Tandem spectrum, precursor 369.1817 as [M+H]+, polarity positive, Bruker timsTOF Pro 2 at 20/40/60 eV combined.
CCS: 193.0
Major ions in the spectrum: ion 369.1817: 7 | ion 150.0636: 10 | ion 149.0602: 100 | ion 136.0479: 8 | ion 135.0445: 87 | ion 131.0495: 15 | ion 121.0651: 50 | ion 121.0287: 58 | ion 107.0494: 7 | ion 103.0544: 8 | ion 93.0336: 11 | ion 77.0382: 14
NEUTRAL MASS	368.1736
DIAGNOSTIC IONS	135.0445 = methylenedioxybenzyl or methoxybenzoyl; 77.0382 = phenyl
FORMULA	C21H24N2O4
RDBE	11
GROUPS	amide, methoxy, benzene ring, piperazine
SMILES	CCOc1ccccc1C(=O)N1CCN(C(=O)c2ccc(OC)cc2)CC1
